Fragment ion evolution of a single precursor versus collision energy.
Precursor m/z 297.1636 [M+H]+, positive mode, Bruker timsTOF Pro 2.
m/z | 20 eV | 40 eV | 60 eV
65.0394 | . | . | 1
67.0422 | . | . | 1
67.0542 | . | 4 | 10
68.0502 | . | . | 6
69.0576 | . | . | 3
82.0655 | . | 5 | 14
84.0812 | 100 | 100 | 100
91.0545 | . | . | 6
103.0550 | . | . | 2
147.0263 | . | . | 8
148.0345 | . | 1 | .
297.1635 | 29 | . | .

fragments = 84.0812 C5H10N+, 82.0655 C5H8N+, 67.0542 C5H7+
formula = C15H24N2O2S
smiles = CC(C)c1ccccc1S(=O)(=O)N(C)C1CCNCC1
